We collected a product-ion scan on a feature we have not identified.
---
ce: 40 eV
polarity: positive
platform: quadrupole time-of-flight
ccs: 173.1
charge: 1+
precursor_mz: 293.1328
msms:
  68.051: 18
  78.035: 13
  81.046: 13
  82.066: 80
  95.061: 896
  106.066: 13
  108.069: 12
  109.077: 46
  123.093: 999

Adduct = [M+H]+
Formula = C15H20N2O2S
Smiles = CCn1cc(CCS(=O)(=O)c2ccc(C)c(C)c2)cn1
